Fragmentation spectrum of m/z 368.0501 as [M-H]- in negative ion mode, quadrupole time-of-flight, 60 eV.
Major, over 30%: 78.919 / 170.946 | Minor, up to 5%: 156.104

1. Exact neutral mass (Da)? 369.0576
2. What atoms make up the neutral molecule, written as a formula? C16H20BrNO4
3. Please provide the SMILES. O=C(O)CCC1CCCN(C(=O)COc2ccc(Br)cc2)C1
